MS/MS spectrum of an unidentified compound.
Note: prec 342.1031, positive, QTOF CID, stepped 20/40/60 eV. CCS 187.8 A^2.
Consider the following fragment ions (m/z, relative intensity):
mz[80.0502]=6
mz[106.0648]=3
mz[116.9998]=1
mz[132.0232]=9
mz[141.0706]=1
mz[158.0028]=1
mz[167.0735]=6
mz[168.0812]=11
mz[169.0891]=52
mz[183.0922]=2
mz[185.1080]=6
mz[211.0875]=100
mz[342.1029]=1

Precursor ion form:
[M+H]+
What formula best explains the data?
C16H15N5O2S
Which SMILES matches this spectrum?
COc1nnc(NC(=O)NC(c2ccccc2)c2ccncc2)s1
